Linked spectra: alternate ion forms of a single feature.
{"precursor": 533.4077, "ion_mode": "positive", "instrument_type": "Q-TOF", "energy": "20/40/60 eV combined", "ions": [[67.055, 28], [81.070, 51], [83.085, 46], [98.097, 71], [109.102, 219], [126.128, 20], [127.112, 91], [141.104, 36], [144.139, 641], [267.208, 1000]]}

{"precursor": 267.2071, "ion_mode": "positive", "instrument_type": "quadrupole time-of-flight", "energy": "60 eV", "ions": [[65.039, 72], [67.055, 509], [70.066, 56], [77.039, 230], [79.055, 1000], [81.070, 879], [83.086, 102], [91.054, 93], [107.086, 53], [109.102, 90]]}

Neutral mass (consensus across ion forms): 266.2002 from 533.4077 as [2M+H]+, 266.1998 from 267.2071 as [M+H]+
formula: C15H26N2O2
fragments: from the [2M+H]+ precursor, 267.208 C15H27N2O2+; 144.139 C8H18NO+; 127.112 C8H15O+; 109.102 C8H13+; 98.097 C6H12N+
smiles: C1(NC(=O)NCC2CCOC2C(C)C)CC=CCC1
